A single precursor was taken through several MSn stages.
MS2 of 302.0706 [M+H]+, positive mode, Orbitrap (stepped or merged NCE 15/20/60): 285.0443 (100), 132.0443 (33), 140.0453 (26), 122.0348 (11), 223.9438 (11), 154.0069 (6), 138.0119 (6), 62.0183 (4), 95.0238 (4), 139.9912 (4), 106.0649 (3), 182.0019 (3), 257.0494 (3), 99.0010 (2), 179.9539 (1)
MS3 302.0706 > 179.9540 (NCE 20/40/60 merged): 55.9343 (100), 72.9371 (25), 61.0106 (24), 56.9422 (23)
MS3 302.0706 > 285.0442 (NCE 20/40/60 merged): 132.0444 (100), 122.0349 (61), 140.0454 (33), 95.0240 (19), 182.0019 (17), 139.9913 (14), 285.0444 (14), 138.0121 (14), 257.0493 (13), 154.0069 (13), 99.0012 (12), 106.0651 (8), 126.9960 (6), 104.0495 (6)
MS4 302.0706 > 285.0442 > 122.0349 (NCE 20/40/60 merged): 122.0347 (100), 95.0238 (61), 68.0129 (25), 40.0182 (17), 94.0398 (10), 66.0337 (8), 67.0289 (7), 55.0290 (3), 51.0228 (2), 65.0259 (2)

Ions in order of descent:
C13H12N5O2S+ -(H3N)-> C13H9N4O2S+
1. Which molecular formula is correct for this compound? C13H11N5O2S
2. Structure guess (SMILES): NC(=O)CSc1nc2[nH]ncc2c(=O)n1-c1ccccc1
